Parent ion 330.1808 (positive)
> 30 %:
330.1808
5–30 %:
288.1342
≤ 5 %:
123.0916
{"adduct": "[M+H]+", "candidate_formulas": "C18H23N3O3 (-1.3 ppm), C12H24N7O2P (+1.9 ppm), C10H25ClFN7O2 (-2.1 ppm); 18 CHNOPSFCl formulas within 5 ppm", "formula": "C18H23N3O3", "groups": "amide; methoxy; benzene ring; imidazole", "smiles": "COc1ccc(NC(=O)c2cnc3n2CCCC3)cc1OC(C)C", "instrument": "Orbitrap ID-X", "collision_energy": "NCE 20%"}
